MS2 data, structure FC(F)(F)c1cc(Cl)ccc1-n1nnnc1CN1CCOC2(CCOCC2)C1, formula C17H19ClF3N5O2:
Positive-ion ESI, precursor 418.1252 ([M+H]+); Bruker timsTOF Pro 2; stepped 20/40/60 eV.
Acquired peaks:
+++ 30-100%: [170.118 [C9H16NO2+]]
++ 5-30%: [97.065 [C6H9O+]]
+ 0-5%: [67.055 [C5H7+]]
CCS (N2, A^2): 193.1
